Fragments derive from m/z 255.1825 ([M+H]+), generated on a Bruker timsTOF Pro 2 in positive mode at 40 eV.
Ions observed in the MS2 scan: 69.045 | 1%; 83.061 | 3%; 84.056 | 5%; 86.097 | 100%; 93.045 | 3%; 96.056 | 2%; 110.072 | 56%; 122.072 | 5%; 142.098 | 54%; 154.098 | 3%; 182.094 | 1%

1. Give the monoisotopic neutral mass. 254.1743
2. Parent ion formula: C12H23N4O2+
3. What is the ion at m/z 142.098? C6H12N3O+
4. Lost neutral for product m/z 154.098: C5H11NO
5. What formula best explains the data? C12H22N4O2
6. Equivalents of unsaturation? 4
7. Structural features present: amide, methoxy, tertiary amine, pyrazole
8. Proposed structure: COCCn1ccc(NC(=O)CN(C)C(C)C)n1
